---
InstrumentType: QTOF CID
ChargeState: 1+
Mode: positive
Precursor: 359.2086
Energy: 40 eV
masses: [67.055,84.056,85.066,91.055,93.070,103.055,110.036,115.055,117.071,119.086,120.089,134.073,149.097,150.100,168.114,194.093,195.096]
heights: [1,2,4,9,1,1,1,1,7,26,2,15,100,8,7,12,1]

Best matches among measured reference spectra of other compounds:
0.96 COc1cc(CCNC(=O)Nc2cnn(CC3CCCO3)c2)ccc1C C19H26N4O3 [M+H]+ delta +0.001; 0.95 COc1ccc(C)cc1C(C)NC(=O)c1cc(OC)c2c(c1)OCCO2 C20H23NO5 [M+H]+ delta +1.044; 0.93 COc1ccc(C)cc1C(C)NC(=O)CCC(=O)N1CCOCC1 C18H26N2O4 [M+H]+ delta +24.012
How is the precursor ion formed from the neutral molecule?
[M+H]+
Possible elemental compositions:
C18H34Cl2F2 (+2.1 ppm), C19H26N4O3 (+2.3 ppm), C11H30N6O5S (+4.1 ppm), C12H31N4O6P (+8.9 ppm); 44 CHNOPSFCl formulas within 10 ppm
Top-ranked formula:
C19H26N4O3
Determine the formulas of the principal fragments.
194.093 C9H12N3O2+, 168.114 C8H14N3O+, 149.097 C10H13O+, 134.073 C7H8N3+, 119.086 C9H11+, 117.071 C9H9+, 91.055 C7H7+, 85.066 C5H9O+
Substructure-indicative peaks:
91.055 = benzyl/tropylium
Tentative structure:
C(C1CCCO1)n1cc(NC(=O)NCCc2cc(C)ccc2OC)cn1
